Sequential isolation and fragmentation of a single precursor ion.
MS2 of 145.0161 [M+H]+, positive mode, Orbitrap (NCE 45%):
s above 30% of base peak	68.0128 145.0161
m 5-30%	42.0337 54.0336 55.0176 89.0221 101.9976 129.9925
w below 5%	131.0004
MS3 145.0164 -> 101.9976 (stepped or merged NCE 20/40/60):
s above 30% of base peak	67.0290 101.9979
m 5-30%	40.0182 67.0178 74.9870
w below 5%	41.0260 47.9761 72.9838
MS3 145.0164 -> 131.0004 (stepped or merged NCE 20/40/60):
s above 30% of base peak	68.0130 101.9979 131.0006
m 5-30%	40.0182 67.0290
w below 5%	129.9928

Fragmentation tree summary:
C5H6ClN2O+ -(C2H3O)-> C3H3ClN2+
C5H6ClN2O+ -(CH2)-> C4H4ClN2O+
Formula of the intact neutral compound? C5H5ClN2O
Q: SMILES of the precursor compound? COc1cnnc(Cl)c1
What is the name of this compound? 3-CHLORO-5-METHOXYPYRIDAZINE
